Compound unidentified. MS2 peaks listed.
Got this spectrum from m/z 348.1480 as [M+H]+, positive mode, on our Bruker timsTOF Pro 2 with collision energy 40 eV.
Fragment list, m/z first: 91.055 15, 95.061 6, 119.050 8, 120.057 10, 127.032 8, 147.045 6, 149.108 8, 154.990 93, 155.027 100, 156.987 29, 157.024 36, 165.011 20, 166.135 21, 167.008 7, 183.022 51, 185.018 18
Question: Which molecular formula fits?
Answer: C18H22ClN3O2
Question: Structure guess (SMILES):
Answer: CCOc1cc(Cl)ccc1C(=O)N1CCC(Cc2cnn(C)c2)C1
